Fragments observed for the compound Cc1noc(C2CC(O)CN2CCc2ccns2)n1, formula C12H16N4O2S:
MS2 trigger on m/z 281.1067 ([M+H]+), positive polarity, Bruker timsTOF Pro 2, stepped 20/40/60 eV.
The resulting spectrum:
# dominant [>30%]
197.075 [C9H13N2OS+]
# intermediate [5-30%]
80.051 [C5H6N+], 112.023 [C5H6NS+], 141.067 [C6H9N2O2+], 179.065 [C9H11N2S+], 182.093 [C8H12N3O2+]
# minor [<5%]
85.012, 281.107 [C12H17N4O2S+]
